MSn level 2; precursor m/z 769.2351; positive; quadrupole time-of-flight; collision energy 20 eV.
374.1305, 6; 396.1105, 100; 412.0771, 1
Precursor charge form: [2M+Na]+
Which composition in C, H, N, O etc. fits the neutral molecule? C22H16FN3O2
What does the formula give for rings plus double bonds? 16
